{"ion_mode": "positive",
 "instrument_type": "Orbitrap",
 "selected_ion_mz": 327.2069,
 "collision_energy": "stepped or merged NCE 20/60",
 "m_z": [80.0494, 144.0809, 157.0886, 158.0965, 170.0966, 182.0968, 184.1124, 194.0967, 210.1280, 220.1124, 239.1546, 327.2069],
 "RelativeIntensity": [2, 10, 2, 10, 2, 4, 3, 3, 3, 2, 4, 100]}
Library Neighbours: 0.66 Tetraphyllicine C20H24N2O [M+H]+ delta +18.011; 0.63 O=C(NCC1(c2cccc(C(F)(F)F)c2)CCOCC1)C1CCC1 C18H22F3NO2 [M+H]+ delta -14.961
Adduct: [M+H]+
Neutral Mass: 326.1994
Candidate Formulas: C11H28FN6O2P (+0.3 ppm), C12H28ClFN6O (-0.3 ppm), C20H26N2O2 (+0.6 ppm), C18H31O3P (-4.5 ppm), C15H26F4N2O (+4.6 ppm); 13 CHNOPSFCl formulas within 5 ppm
Formula: C20H26N2O2
Fragments: 239.1546 C16H19N2+; 158.0965 C11H12N+; 144.0809 C10H10N+
Class: Ajmaline-sarpagine alkaloids
Np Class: Alkaloids; Tryptophan alkaloids; Corynanthe type
Smiles: CCC1C2CC3C4N(C)c5ccccc5C45CC(C2C5O)N3C1O
Name: Aritmina
Main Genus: Rauvolfia
